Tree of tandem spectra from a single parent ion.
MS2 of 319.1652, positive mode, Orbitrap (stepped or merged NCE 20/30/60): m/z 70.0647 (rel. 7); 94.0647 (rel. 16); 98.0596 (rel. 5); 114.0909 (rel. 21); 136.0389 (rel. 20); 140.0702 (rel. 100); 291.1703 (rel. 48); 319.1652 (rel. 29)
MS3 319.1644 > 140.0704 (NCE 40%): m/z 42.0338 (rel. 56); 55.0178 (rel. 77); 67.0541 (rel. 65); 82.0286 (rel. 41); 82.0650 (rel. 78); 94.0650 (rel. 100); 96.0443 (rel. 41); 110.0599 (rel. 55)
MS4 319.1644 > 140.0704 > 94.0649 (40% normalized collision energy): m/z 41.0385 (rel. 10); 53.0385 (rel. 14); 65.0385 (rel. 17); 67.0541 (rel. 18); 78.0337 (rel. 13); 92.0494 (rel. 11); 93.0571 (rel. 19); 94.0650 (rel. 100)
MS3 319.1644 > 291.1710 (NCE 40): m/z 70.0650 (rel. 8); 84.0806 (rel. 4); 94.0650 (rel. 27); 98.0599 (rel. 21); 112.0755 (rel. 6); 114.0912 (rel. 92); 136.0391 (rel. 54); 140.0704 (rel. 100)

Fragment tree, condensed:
C17H23N2O4+ -(C10H13NO2)-> C7H10NO2+ -(CH2O2)-> C6H8N+
C17H23N2O4+ -(CO)-> C16H23N2O3+
State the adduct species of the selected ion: [M+H]+. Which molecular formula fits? C17H22N2O4. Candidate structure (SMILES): CCCOc1ccccc1N1C(=O)CC(N2CCOCC2)C1=O.
